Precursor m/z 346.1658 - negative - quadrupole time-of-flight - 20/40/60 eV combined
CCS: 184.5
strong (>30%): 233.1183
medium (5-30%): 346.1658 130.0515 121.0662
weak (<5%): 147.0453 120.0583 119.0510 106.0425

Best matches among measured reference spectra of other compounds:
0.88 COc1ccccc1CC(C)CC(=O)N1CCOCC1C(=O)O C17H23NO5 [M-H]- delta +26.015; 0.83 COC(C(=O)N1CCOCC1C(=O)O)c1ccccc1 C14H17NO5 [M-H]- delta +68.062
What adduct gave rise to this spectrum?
[M-H]-
Neutral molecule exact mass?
347.1733
Formulas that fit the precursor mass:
C19H25NO5 (-0.6 ppm), C10H24F3N7OS (+4.5 ppm), C14H26ClF4N3 (-5.9 ppm), C11H26FN3O8 (+7.7 ppm), C13H23F2N7S (+7.8 ppm); 41 CHNOPSFCl formulas within 10 ppm
Q: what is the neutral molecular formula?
C19H25NO5
Precursor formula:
C19H24NO5-
Any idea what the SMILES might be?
O=C(O)C1COCCN1C(=O)CCc1cccc(OC2CCCC2)c1
